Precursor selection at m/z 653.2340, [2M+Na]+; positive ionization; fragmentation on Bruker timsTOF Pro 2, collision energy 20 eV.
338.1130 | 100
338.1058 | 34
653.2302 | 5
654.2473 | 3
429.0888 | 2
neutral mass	315.1219
formula	C16H17N3O4
